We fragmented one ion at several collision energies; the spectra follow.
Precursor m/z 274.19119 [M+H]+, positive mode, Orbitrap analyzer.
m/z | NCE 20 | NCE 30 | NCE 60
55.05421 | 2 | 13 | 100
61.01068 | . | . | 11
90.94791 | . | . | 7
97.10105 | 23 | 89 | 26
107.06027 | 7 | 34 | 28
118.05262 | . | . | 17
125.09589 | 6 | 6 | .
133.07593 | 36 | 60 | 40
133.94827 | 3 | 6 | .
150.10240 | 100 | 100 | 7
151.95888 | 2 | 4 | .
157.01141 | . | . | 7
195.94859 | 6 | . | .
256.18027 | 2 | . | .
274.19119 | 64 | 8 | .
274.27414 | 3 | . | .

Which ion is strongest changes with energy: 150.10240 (C8H12N3+) at the low end, 55.05421 (C4H7+) at the high end.
FORMULA: C16H23N3O
SMILES: CC1(C)CCC(C(=O)NC2(c3ncccn3)CCC2)C1
